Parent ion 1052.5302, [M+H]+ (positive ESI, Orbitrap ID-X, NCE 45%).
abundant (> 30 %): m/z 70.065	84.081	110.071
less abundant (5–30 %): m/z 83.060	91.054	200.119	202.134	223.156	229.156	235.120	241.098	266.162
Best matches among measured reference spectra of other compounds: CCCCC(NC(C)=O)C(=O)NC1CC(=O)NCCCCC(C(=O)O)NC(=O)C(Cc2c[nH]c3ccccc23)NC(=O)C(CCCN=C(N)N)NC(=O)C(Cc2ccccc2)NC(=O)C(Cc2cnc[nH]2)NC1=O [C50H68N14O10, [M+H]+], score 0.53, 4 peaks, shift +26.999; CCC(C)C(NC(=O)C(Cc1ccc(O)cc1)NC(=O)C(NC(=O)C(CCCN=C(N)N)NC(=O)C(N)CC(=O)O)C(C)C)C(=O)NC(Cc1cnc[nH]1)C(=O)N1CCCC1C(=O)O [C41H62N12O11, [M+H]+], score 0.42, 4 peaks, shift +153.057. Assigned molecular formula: C52H69N13O11. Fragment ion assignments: 241.098 C14H13N2O2+; 110.071 C5H8N3+; 91.054 C7H7+; 84.081 C5H10N+; 70.065 C4H8N+. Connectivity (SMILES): NC(N)=NCCCC(NC(=O)OCc1ccccc1)C(=O)NCCCCC(NC(=O)C(Cc1ccc(O)cc1)NC(=O)c1cccnc1)C(=O)NC(Cc1cnc[nH]1)C(=O)N1CCCC1C(=O)NC(C(=O)O)C(C)CC.
